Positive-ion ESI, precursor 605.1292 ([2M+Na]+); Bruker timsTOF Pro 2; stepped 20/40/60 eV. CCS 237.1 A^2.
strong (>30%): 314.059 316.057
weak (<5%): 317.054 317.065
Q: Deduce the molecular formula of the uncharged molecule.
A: C12H18ClNO3S
Q: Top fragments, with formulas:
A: 314.059 C12H18ClNNaO3S+
Q: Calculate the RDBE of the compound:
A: 4
